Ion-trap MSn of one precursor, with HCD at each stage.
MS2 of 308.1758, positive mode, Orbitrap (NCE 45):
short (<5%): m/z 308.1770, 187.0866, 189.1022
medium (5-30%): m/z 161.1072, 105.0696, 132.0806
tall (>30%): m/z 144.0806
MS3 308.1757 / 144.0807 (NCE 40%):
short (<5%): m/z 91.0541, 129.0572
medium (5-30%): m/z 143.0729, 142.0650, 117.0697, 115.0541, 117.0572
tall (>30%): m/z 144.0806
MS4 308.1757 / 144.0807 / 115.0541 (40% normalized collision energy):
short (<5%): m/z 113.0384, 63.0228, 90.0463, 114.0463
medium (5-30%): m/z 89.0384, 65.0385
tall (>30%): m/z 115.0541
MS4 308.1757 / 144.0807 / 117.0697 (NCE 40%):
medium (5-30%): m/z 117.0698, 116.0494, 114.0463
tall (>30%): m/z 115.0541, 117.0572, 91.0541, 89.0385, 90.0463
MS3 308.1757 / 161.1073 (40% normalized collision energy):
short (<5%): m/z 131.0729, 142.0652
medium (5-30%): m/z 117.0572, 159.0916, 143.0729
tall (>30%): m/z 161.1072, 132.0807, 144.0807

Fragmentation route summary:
C19H22N3O+, minus C9H12N2O gives C10H10N+, minus CH3N gives C9H7+
C19H22N3O+, minus C9H12N2O gives C10H10N+, minus CHN gives C9H9+
C19H22N3O+, minus C9H9NO gives C10H13N2+
Adduct: [M+H]+. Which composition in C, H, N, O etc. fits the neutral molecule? C19H21N3O. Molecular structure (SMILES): CC(NC(=O)N1CCC2Cc3ncccc3C21)c1ccccc1.
